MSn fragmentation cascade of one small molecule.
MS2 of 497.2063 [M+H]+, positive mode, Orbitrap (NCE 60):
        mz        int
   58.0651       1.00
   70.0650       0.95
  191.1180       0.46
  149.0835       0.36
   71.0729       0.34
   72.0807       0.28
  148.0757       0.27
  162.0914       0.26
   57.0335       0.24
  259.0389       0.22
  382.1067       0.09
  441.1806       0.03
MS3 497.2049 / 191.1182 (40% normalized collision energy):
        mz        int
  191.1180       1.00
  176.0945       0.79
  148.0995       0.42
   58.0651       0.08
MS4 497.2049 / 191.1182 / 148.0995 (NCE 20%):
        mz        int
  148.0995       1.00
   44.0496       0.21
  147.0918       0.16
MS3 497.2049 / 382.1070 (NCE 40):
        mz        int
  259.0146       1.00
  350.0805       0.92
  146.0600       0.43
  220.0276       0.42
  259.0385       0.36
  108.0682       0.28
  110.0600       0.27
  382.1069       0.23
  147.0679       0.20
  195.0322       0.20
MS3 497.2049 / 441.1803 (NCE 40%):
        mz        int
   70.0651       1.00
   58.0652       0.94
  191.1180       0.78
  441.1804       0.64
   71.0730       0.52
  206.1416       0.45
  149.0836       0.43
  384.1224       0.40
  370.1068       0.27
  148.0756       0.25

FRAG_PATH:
C25H30ClN6O3+, minus C14H15ClN4O2 gives C11H15N2O+, minus C2H3O gives C9H12N2+
C25H30ClN6O3+, minus C6H13NO gives C19H17ClN5O2+
C25H30ClN6O3+, minus C3H4O gives C22H26ClN6O2+
- Chemical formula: C25H29ClN6O3
- SMILES: CCC(=O)Nc1cccc(Oc2nc(Nc3ccc(N4CCN(C)CC4)cc3OC)ncc2Cl)c1
